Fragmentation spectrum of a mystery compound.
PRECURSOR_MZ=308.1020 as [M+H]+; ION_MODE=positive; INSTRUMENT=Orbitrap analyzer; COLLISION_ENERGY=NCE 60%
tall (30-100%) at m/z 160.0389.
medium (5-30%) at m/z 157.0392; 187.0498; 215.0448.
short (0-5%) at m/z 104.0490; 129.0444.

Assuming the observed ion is [M+H]+, M is 308.1020 - 1.0073 = 307.0947 Da.
24 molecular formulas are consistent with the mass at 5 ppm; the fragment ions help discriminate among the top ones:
C11H14N7O2P +0.2 ppm, 89%
C10H10FN9O2 +1.9 ppm, 89%
C17H13N3O3 -3.2 ppm, 100%
C8H15FN7O3P -3.5 ppm, 99%
The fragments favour C17H13N3O3 (-3.2 ppm; RDBE 13).
Fragment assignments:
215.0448 C11H7N2O3+, loss of C6H7N
187.0498 C10H7N2O2+, loss of C7H7NO
157.0392 C9H5N2O+, loss of C8H9NO2
104.0490 C7H6N+, loss of C10H8N2O3
Structural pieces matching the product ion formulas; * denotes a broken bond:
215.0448 *C(=O)c1cc2cc3c(cc2nc1N)OCO3
187.0498 *c1cc2cc3c(cc2nc1N)OCO3
What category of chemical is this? Benzenoids > Benzene and substituted derivatives > Anilides
It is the C17H13N3O3 compound drawn as Nc1nc2cc3c(cc2cc1C(=O)Nc1ccccc1)OCO3.
